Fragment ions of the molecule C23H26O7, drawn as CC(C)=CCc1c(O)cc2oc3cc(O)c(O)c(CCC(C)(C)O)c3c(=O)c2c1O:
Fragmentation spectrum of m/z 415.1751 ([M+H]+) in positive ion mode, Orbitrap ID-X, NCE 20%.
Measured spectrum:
119.085 | 3
341.102 | 100
397.165 | 28
